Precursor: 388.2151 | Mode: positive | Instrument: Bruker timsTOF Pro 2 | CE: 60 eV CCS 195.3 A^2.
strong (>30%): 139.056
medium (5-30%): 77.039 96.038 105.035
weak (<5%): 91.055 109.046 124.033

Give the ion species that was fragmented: [M+H]+. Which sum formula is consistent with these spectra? C20H26FN5O2. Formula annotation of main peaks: 139.056 C8H8FO+, 109.046 C7H6F+, 96.038 C6H5F+. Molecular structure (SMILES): CNC(=O)c1nc(C)c(C)c(N2CCC(NCc3ccc(OC)c(F)c3)C2)n1.
